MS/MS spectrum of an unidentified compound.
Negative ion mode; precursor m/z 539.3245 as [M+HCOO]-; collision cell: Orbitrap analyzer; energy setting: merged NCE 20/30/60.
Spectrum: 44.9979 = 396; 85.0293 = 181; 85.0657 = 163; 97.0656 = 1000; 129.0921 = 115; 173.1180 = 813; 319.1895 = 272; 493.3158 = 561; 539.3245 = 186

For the [M+HCOO]- case the neutral comes to 539.3245 - 44.9982 = 494.3263 Da.
Within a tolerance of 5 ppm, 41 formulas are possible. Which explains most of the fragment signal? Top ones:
C22H42N10OS -0.2 ppm, 100%
C29H42N4O3 +1.2 ppm, 100%
C29H50O2S2 +2.2 ppm, 100%
C28H46O7 +3.9 ppm, 100%
Parsimony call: C28H46O7 (+3.9 ppm, RDBE 6) beats C29H42N4O3, which covers the fragments equally but needs more heteroatom kinds.
Observed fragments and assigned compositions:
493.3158 C28H45O7-, loss of formic acid from the adduct (CH2O2)
319.1895 C19H27O4-, loss of C10H20O5
173.1180 C9H17O3-, loss of C20H30O6
97.0656 C6H9O-, loss of C23H38O8
85.0293 C4H5O2-, loss of C25H42O7
Pieces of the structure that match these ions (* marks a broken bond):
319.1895 *C1CCC2(O)C3=CC(=O)C4CC(O)C(O)CC4(C)C3CCC12C
173.1180 *C(C)(O)C(O)CC(C)C(C)(C)O
The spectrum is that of Makisteron-A, C28H46O7, SMILES CC(CC(O)C(C)(O)C1CCC2(O)C3=CC(=O)C4CC(O)C(O)CC4(C)C3CCC12C)C(C)(C)O.
Natural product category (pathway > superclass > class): Terpenoids > Steroids
Known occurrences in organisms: Taxus cuspidata, Rhaponticum carthamoides, Tinospora hainanensis, Tinospora cordifolia and 9 more
